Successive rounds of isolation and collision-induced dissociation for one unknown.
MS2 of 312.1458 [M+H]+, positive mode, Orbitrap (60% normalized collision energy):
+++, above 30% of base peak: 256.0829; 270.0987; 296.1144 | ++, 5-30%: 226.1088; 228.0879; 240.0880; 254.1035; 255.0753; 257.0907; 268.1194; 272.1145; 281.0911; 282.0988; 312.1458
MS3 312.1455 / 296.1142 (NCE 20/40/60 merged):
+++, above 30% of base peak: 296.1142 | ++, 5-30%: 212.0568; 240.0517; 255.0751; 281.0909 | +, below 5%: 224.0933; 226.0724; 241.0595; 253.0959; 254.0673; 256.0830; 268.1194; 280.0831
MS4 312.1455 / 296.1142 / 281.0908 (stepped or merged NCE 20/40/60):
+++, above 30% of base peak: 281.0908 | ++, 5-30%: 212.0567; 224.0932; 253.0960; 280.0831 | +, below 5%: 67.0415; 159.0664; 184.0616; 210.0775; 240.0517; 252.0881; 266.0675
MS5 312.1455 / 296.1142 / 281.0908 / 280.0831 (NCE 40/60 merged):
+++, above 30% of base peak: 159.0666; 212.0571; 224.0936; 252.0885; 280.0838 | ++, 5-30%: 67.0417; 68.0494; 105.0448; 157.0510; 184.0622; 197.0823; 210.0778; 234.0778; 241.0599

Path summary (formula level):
C16H18N5O2+, minus CH4 gives C15H14N5O2+, minus CH3 gives C14H11N5O2+, minus H gives C14H10N5O2+
Formula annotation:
C16H17N5O2
Compound:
9-cyclopropyl-N-(3,5-dimethoxyphenyl)-9H-purin-6-amine
Write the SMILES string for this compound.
COc1cc(Nc2ncnc3c2ncn3C2CC2)cc(OC)c1
